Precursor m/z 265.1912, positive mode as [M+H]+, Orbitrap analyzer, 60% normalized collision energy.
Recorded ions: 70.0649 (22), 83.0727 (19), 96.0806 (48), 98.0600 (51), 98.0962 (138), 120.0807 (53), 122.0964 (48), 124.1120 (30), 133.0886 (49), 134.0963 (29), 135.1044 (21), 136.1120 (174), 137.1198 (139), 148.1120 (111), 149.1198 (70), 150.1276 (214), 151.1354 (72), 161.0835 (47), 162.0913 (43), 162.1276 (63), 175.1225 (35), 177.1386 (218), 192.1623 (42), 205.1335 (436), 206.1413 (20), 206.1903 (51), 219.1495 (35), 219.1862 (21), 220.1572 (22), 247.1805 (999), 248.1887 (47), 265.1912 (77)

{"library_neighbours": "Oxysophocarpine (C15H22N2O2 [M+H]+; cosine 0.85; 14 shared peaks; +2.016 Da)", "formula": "C15H24N2O2", "fragments": "247.1805 C15H23N2O+; 205.1335 C12H17N2O+; 177.1386 C11H17N2+", "neutral_losses": "H2O (water) to 247.1805", "class": "Matrine alkaloids", "np_class": "Alkaloids; Lysine alkaloids", "smiles": "O=C1CCCC2C3CCC[N+]4([O-])CCCC(CN12)C34", "name": "Oxysophoridine", "main_family": "Fabaceae"}
